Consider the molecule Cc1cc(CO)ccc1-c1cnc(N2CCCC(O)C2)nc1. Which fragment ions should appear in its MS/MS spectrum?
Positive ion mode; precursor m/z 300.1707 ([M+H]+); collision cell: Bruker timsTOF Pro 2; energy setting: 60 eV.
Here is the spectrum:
115.055=83.8|117.070=61.6|129.070=85.8|154.067=57.1|168.069=63.0|169.077=79.2|181.077=72.7|254.130=100.0
Ion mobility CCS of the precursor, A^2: 177.9
